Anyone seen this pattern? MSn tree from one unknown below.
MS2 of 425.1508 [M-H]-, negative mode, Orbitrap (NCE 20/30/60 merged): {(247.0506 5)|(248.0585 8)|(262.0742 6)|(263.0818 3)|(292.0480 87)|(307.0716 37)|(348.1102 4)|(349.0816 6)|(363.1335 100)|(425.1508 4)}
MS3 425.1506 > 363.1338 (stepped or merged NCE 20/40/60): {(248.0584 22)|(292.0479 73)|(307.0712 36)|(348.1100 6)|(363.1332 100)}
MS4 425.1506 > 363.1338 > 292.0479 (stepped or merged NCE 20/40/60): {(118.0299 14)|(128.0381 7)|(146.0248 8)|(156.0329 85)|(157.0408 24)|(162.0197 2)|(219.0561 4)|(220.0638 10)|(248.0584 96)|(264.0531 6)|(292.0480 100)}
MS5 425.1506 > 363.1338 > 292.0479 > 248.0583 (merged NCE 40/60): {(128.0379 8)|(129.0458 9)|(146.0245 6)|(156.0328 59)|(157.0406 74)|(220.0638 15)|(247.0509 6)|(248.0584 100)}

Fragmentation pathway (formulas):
C23H22FN2O5- -(C2H3FO)-> C21H19N2O4-
{"formula": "C23H23FN2O5", "smiles": "COc1ccc2c(c1)c(C(=O)Nc1cc(C(=O)OC(C)(C)C)ccc1F)cn2C(C)=O", "name": "CBP/p300-IN-1"}
